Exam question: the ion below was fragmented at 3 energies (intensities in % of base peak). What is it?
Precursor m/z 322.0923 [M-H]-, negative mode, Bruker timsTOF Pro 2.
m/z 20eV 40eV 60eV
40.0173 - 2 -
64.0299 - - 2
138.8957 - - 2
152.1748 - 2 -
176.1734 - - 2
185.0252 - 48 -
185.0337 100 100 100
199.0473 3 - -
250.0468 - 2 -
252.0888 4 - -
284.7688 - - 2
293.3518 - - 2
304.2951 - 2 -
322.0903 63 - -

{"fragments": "185.0337 C8H4F3N2-", "formula": "C14H12F3N5O", "smiles": "Cn1cc(NC(=O)Cn2c(C(F)(F)F)nc3ccccc32)cn1"}
